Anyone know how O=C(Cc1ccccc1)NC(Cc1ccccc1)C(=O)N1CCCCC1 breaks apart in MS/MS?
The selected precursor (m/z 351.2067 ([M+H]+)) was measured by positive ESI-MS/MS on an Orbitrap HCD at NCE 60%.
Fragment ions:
S, >30% | 120.0803, 86.0960
M, 5-30% | 91.0538
W, <5% | 103.0538
